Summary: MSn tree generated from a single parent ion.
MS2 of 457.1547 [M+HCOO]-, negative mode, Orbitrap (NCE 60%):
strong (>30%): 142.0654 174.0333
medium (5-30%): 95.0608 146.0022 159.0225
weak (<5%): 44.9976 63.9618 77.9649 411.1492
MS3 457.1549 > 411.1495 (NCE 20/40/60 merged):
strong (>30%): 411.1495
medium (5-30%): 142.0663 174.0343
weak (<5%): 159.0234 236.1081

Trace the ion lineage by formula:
C22H25N4O5S- -(CH2O2)-> C21H23N4O3S-
1. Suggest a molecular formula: C21H24N4O3S
2. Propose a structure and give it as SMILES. CCn1cnc(S(=O)(=O)N2CCC(C(=O)Nc3cccc4ccccc34)CC2)c1
3. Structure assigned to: 1-[(1-ETHYL-1H-IMIDAZOL-4-YL)SULFONYL]-N-(NAPHTHALEN-1-YL)PIPERIDINE-4-CARBOXAMIDE
